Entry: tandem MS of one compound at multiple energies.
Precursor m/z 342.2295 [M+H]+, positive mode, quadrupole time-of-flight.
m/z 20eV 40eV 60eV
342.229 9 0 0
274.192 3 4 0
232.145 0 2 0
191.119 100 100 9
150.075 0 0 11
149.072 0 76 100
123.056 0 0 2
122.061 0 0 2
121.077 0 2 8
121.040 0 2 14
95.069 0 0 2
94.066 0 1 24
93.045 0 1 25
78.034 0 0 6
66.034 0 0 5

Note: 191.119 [C11H15N2O+] is the top peak at low CE, replaced by 149.072 [C8H9N2O+] once the energy is high.
Exercise: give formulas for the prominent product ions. 191.119 C11H15N2O+; 149.072 C8H9N2O+; 121.040 C6H5N2O+; 94.066 C6H8N+; 93.045 C5H5N2+. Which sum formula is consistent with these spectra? C19H27N5O. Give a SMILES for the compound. CCN(c1ccc(C(=O)N2CCCC2Cn2cccn2)cn1)C(C)C.
